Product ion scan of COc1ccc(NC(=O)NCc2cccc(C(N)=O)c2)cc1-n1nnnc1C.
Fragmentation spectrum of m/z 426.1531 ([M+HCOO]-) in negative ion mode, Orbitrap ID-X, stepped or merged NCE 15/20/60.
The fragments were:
41.9983(20) <CNO->|106.0410(7)|146.0360(11)|157.0406(5) <C9H5N2O->|159.0438(3) <C8H5N3O->
160.0516(9) <C8H6N3O->|161.0594(22)|175.0507(97) <C9H7N2O2->|187.0387(3)|189.0655(17) <C8H7N5O->
204.0885(14) <C9H10N5O->|380.1474(100) <C18H18N7O3->
